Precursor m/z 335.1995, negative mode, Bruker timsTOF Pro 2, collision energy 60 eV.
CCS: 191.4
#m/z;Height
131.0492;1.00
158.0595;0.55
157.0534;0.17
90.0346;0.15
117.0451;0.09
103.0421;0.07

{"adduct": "[M-H]-", "neutral_mass": "336.2062", "precursor_ion": "C19H23N6-", "fragments": "158.0595 C8H6N4-, 157.0534 C8H5N4-, 90.0346 C6H4N-", "formula": "C19H24N6", "rdbe": "11", "groups": "aniline nitrogen, benzene ring, pyrazole", "smiles": "Cn1cc(CNc2cccc(-c3nnc[nH]3)c2)c(C2CCCCC2)n1", "name": "N-[(3-cyclohexyl-1-methyl-1H-pyrazol-4-yl)methyl]-3-(4H-1,2,4-triazol-3-yl)aniline"}
